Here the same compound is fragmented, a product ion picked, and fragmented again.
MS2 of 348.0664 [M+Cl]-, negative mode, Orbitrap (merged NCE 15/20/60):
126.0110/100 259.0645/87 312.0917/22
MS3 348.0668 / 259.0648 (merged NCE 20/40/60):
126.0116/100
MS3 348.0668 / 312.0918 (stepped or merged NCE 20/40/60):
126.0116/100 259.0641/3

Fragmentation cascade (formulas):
C17H16Cl2N3O-, minus C3H4ClN gives C14H12ClN2O-
C17H16Cl2N3O-, minus ClH gives C17H15ClN3O-
- State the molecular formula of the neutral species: C17H16ClN3O
- Identity: 1-benzyl-3-(4-chlorophenyl)-1-(2-cyanoethyl)urea
- SMILES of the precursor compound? C(=O)(Nc1ccc(Cl)cc1)N(CCC#N)Cc1ccccc1
